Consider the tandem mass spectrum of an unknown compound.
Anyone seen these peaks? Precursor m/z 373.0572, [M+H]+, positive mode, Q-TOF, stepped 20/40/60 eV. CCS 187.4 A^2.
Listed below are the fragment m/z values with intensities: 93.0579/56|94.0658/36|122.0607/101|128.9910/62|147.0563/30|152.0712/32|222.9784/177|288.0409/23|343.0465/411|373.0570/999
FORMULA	C16H12ClF3N2O3
SMILES	O=C(Nc1cnc2c(c1)COCC2)c1ccc(OC(F)(F)F)c(Cl)c1
